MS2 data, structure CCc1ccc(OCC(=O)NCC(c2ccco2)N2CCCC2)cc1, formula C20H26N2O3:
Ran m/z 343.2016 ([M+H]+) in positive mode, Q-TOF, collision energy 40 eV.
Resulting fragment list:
strong (>30%): 105.070 [C8H9+] 122.060 [C7H8NO+] 135.081 [C9H11O+]
medium (5-30%): 79.055 [C6H7+] 91.055 [C7H7+] 94.066 [C6H8N+] 95.050 [C6H7O+] 107.050 [C7H7O+] 107.086 [C8H11+] 110.060 [C6H8NO+] 133.053 [C8H7NO+] 151.063 [C8H9NO2+]
Collision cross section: 189.0
